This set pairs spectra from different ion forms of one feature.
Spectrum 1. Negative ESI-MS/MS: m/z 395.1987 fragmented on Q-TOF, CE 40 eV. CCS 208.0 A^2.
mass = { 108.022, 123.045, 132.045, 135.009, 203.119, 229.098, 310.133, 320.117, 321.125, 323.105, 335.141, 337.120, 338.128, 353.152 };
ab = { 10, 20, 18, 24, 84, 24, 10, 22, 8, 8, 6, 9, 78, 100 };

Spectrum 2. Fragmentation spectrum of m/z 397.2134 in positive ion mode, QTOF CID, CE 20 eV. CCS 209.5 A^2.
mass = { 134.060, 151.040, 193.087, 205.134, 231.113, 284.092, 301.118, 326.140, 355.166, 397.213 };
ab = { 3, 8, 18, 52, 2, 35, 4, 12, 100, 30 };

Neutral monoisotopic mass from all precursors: 396.2060 from 395.1987 as [M-H]-; 396.2061 from 397.2134 as [M+H]+.
1. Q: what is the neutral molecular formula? C23H28N2O4
2. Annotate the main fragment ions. from the [M-H]- precursor, 353.152 C20H21N2O4-, 338.128 C19H18N2O4-, 320.117 C19H16N2O3-, 229.098 C13H13N2O2-, 203.119 C12H15N2O-
3. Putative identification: N-{5-[(cyclopropylmethyl)carbamoyl]-2-methylphenyl}-4-methoxy-2-(propan-2-yloxy)benzamide
4. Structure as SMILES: N(CC1CC1)C(=O)c1ccc(C)c(NC(=O)c2ccc(OC)cc2OC(C)C)c1
